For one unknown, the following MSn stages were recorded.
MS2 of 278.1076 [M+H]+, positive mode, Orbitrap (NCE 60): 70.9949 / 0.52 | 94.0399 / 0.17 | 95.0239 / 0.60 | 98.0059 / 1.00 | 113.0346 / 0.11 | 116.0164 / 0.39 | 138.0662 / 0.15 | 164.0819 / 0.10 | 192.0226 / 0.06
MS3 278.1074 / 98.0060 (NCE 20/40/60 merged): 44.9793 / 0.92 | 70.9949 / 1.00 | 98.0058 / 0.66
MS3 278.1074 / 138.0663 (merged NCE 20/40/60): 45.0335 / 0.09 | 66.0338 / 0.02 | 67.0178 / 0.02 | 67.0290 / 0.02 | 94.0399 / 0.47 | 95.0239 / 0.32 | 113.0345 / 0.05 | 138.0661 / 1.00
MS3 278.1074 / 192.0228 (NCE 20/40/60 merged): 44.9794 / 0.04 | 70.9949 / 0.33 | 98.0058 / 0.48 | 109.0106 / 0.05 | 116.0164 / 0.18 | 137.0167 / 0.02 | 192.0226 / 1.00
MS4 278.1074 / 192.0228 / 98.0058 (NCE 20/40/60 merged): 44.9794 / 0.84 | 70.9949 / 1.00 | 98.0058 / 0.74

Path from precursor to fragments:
C12H16N5OS+, minus C8H12N4O gives C4H4NS+
C12H16N5OS+, minus C6H8N2S gives C6H8N3O+
{"formula": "C12H15N5OS", "smiles": "O=C(c1ccn[nH]1)N1CCN(Cc2cscn2)CC1"}
